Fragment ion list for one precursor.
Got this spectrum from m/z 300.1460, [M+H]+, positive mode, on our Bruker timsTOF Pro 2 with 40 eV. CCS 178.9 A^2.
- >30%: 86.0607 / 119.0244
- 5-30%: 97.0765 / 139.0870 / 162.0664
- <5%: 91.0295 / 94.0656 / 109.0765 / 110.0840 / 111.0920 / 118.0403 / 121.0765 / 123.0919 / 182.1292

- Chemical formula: C15H17N5O2
- Give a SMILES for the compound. Cc1n[nH]c(C)c1C1COCCN1C(=O)c1c[nH]c(C#N)c1
- Structure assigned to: 4-[3-(3,5-dimethyl-1H-pyrazol-4-yl)morpholine-4-carbonyl]-1H-pyrrole-2-carbonitrile
